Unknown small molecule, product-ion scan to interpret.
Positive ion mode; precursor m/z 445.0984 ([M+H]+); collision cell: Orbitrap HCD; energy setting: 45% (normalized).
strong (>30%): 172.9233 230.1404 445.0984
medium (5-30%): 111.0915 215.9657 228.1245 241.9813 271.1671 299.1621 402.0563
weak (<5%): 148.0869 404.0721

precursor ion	C19H22BrN6O2+
formula	C19H21BrN6O2
rdbe	12
groups	amide, aniline nitrogen, piperazine, furan, pyrazole, aryl bromide
smiles	Cc1nn(-c2ccc(N3CCN(C(=O)c4ccc(Br)o4)CC3)nn2)c(C)c1C
